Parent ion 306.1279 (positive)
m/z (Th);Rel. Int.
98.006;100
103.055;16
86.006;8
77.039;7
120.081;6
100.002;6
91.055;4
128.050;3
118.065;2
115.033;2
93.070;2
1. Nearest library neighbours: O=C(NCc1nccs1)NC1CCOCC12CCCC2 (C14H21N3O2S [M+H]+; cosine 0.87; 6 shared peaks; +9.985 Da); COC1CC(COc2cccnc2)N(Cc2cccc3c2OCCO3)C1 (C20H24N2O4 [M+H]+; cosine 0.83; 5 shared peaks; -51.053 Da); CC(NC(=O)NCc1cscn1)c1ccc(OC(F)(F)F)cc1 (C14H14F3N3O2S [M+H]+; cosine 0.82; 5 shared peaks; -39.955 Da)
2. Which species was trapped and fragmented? [M+H]+
3. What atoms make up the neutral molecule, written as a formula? C15H19N3O2S
4. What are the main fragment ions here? 128.050 C9H6N+, 120.081 C8H10N+, 103.055 C8H7+, 98.006 C4H4NS+, 91.055 C7H7+, 86.006 C3H4NS+, 77.039 C6H5+
5. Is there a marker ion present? 91.055 = benzyl/tropylium; 77.039 = phenyl
6. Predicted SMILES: N(CC(OCC)c1ccccc1)C(=O)NCc1nccs1
7. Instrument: Bruker timsTOF Pro 2
8. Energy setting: 60 eV
9. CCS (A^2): 170.0
